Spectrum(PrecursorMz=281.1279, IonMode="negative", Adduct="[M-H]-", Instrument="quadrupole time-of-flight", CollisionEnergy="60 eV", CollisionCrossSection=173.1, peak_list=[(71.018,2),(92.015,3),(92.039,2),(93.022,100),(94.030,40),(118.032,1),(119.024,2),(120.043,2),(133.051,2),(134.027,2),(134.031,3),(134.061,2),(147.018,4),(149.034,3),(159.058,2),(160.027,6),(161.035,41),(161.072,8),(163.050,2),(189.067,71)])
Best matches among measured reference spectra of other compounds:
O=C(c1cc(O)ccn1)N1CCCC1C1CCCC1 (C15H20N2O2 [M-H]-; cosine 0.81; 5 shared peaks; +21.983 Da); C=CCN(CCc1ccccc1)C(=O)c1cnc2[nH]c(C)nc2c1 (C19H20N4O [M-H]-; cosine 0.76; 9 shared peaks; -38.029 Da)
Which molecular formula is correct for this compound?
C17H18N2O2
Which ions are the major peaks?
189.067 C10H9N2O2-; 161.072 C9H9N2O-; 161.035 C8H5N2O2-; 160.027 C8H4N2O2-; 149.034 C7H5N2O2-; 147.018 C7H3N2O2-; 94.030 C5H4NO-; 93.022 C5H3NO-
Assigned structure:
O=C(c1cc[nH]c(=O)c1)N1CCCC1Cc1ccccc1
